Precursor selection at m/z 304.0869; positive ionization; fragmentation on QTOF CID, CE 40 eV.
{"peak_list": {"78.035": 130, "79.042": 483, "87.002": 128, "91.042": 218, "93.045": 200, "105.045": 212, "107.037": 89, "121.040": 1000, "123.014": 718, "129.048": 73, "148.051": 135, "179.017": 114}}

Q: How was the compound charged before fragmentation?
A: [M+H]+
Q: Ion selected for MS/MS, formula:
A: C13H14N5O2S+
Q: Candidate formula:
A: C13H13N5O2S
Q: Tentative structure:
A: CCCc1noc(CSc2nnc(-c3ccncc3)o2)n1
